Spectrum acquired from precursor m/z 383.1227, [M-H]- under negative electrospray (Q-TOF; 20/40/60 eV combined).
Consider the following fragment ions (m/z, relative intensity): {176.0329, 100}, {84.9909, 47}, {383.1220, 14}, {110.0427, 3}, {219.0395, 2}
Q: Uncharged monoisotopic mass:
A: 384.1297
Q: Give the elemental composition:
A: C18H19F3N2O4
Q: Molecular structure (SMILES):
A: COc1ccc(CCNC(=O)Nc2ccc(OC(F)(F)F)cc2)cc1OC
